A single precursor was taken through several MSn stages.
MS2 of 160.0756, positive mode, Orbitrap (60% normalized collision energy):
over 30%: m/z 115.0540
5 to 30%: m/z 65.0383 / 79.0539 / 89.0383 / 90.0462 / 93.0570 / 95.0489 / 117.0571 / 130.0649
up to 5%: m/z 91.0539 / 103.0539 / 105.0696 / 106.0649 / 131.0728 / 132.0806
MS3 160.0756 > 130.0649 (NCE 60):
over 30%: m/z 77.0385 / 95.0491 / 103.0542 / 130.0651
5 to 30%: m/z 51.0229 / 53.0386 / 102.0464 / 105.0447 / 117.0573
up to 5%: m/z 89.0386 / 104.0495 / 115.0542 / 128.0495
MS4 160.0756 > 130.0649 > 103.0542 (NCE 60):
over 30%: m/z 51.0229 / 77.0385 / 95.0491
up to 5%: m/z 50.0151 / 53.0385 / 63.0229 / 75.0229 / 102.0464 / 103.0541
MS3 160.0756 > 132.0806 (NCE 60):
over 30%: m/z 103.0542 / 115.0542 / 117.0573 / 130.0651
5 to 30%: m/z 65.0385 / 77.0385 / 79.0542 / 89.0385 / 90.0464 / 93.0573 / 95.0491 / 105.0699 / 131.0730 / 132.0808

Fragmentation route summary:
C10H10NO+ -(CH2O)-> C9H8N+ -(CHN)-> C8H7+
C10H10NO+ -(CO)-> C9H10N+
How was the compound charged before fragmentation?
[M+H]+
Determine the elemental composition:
C10H9NO
Give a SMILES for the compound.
c1(-c2ccco2)cccc(N)c1
Name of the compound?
3-(furan-2-yl)aniline
